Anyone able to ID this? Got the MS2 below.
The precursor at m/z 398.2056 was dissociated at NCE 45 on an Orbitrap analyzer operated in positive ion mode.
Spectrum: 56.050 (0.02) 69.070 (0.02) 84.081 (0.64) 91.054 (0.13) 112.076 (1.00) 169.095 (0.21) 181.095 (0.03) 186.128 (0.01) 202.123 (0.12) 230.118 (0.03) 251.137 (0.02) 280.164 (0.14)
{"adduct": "[M+H]+", "precursor_ion": "C20H27F3N3O2+", "formula": "C20H26F3N3O2", "groups": "amide; tertiary amine; benzene ring; piperidine; piperazine; trifluoromethyl", "smiles": "O=C(Cc1ccccc1)N1CCCC(C(=O)N2CCN(CC(F)(F)F)CC2)C1", "name": "2-phenyl-1-{3-[4-(2,2,2-trifluoroethyl)piperazine-1-carbonyl]piperidin-1-yl}ethan-1-one"}
